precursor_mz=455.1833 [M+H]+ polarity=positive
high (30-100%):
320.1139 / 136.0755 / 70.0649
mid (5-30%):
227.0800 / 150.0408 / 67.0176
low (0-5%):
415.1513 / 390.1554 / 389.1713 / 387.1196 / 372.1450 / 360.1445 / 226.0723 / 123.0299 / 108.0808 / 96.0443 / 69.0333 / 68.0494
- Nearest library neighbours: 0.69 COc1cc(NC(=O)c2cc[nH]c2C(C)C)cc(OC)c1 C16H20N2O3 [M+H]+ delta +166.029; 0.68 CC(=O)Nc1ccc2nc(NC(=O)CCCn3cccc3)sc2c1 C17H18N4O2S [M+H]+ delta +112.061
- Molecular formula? C25H22N6O3
- Give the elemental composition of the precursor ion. C25H23N6O3+
- Assign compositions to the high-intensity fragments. 320.1139 C17H14N5O2+; 136.0755 C8H10NO+; 70.0649 C4H8N+
- In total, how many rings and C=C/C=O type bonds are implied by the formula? 18
- Compound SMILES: CC#CC(=O)N1CCC(n2c(=O)n(-c3ccc(Oc4ccccc4)cc3)c3c(N)ncnc32)C1
- Assigned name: Tirabrutinib
- Which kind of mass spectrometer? Orbitrap ID-X
- Collision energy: NCE 45
